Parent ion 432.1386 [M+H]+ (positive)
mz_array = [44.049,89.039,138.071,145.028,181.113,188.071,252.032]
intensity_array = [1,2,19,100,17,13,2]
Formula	C21H22FN3O4S
Fragments	188.071 C11H10NO2+, 181.113 C10H14FN2+, 145.028 C9H5O2+, 138.071 C8H9FN+
Groups	amide, aniline nitrogen, sulfonamide, benzene ring, piperazine, furan, aryl fluoride
Smiles	O=C(NCCS(=O)(=O)N1CCN(c2ccccc2F)CC1)c1cc2ccccc2o1
Instrument	Orbitrap ID-X
Collision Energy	NCE 60
